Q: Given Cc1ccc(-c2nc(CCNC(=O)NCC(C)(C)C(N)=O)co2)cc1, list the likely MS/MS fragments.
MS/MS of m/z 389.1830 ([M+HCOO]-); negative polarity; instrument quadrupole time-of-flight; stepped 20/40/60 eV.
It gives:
86.062 23 C4H8NO-
115.088 100 C5H11N2O-
343.178 96 C18H23N4O3-
CCS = 203.0
